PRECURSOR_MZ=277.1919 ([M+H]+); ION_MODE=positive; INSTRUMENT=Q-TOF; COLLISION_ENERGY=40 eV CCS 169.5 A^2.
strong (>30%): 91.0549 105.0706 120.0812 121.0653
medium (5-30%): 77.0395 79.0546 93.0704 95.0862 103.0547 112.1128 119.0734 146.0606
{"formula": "C16H24N2O2", "groups": "alcohol; urea; benzene ring", "smiles": "CCC1(CNC(=O)NCc2cccc(CO)c2)CCC1"}
